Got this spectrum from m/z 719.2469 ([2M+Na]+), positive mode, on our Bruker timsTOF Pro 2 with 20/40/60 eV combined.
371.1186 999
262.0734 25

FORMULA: C18H18F2N2O3
